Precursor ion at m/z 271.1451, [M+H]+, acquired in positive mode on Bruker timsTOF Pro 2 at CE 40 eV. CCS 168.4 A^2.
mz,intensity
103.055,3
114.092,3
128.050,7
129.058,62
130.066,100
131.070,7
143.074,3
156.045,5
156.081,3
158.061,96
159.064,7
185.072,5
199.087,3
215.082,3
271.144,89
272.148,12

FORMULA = C16H18N2O2
SMILES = CC1COCCN(C(=O)c2ccc3ncccc3c2)C1
